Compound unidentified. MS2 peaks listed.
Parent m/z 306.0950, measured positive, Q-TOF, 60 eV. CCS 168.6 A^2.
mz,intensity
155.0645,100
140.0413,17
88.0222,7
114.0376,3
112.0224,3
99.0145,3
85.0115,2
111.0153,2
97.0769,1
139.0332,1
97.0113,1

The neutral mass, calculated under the [M+H]+ assumption, is 306.0950 - 1.0073 = 305.0877 Da.
Elemental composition C11H19N3O3S2 (+3.1 ppm, RDBE 4), picked from 47 formulas within 10 ppm.
Identify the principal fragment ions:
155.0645 C7H11N2S+, loss of C4H9NO3S
140.0413 C6H8N2S+, loss of C5H12NO3S
88.0222 C3H6NS+, loss of C8H14N2O3S
It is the C11H19N3O3S2 compound drawn as COCCS(=O)(=O)N1CCc2nc(N(C)C)sc2C1.
